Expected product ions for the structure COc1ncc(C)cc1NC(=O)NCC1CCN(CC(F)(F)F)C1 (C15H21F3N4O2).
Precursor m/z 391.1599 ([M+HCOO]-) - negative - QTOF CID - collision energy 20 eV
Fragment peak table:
122.048   8, 137.072   51, 345.154   100
CCS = 267.1
